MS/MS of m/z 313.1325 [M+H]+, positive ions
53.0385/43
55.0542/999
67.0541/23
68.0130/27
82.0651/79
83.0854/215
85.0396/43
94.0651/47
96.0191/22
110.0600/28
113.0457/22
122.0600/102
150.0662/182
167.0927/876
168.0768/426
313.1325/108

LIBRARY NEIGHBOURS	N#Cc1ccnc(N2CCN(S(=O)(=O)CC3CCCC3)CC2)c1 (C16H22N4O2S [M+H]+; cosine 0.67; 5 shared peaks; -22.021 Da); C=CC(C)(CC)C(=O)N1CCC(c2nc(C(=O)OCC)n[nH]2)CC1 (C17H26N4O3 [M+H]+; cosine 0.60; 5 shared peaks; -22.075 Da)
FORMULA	C13H20N4O3S
FRAGMENTS	167.0927 C7H11N4O+, 150.0662 C7H8N3O+, 83.0854 C6H11+, 55.0542 C4H7+, 53.0385 C4H5+
SMILES	O=C(NS(=O)(=O)C1CCCCC1)c1cn(CC2CC2)nn1
INSTRUMENT	Orbitrap ID-X, MSn scans merged into one pseudo-MS2
COLLISION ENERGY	NCE 15/20/40/60 merged
